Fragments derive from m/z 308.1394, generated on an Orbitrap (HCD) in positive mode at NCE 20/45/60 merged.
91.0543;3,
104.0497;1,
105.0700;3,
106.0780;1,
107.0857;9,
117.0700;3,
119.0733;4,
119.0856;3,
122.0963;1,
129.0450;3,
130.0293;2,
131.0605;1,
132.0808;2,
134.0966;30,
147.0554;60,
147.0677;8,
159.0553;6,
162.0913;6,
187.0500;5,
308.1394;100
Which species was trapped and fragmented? [M+H]+
Which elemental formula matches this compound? C18H17N3O2
Can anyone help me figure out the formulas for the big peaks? 147.0554 C8H7N2O+, 134.0966 C9H12N+, 107.0857 C8H11+
Deduced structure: c1c(C)cc(C)cc1NC(=O)Cn1cnc2ccccc2c1=O
